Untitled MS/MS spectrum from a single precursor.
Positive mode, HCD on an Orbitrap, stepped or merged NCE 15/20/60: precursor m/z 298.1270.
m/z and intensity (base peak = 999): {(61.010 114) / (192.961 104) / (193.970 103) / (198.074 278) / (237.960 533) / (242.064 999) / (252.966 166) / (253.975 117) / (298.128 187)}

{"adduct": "[M+Na]+", "neutral_mass": "275.1369", "precursor_ion": "C12H21NNaO6+", "fragments": "242.064 C8H13NNaO6+, 198.074 C7H13NNaO4+", "neutral_losses": "C4H8 (butene) to 242.064; C5H8O2 (C5H8O2 (Boc group as isobutene + CO2)) to 198.074", "formula": "C12H21NO6", "rdbe": "3", "groups": "ester; alcohol; methoxy; carbamate; morpholine", "smiles": "O=C(OC)C1CN(C(=O)OC(C)(C)C)CC(CO)O1"}
